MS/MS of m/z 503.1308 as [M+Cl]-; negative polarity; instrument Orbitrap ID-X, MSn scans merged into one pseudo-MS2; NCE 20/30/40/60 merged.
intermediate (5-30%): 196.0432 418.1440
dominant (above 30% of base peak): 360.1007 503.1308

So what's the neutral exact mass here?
468.1632
State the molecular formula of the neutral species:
C22H28O11
Formula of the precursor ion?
C22H28ClO11-
Assign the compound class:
Benzopyrans / 1-benzopyrans
Biosynthetic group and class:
Polyketides > Chromanes
Library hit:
Prim-O-glucosylcimifugin
Elucidated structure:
COc1c2c(cc3oc(COC4OC(CO)C(O)C(O)C4O)cc(=O)c13)OC(C(C)(C)O)C2
Reported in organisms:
Saposhnikovia divaricata
